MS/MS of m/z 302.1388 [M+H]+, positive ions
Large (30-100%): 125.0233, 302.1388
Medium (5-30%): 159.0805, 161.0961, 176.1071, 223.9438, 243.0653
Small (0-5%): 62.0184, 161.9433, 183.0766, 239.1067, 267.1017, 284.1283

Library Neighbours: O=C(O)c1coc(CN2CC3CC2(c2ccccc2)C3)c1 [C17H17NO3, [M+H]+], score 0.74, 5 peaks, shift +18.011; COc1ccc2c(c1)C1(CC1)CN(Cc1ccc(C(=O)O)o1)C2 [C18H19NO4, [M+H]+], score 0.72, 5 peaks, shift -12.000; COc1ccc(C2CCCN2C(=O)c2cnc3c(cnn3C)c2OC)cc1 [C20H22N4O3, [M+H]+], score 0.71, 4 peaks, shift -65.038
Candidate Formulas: C17H19NO4 (+0.4 ppm), C15H21F2NOS (+1.1 ppm), C14H20FNO5 (-3.4 ppm), C11H20N5O3P (+3.8 ppm), C18H15N5 (-4.1 ppm); 16 CHNOPSFCl formulas within 5 ppm
Formula: C17H19NO4
Smiles: c1ccc(OC)cc1C1CCCN1Cc1cc(C(=O)O)co1
Instrument: Orbitrap ID-X
Collision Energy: 20% (normalized)
